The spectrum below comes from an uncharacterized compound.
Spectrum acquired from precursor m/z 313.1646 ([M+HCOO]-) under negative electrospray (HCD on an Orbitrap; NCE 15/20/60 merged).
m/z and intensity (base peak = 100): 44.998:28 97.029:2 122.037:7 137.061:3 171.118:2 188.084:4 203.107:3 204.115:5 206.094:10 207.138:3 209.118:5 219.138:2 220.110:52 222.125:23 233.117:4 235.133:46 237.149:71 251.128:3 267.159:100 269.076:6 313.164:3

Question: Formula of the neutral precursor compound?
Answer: C15H24O4
Question: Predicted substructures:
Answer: ketone; alcohol
Question: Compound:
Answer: Ustusol b
Question: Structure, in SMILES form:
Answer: CC1=CC(=O)C2C(C)(C)CC(O)CC2(C)C1(O)CO
